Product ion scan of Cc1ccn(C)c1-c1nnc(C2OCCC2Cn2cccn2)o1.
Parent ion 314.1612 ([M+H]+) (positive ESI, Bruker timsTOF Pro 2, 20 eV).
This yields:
{"productMz": [83.0497, 96.0450, 121.0761, 126.0551, 151.0867, 216.1136, 246.1239, 314.1616],
 "abundance": [12, 2, 4, 6, 9, 3, 66, 100]}
CCS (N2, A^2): 174.4
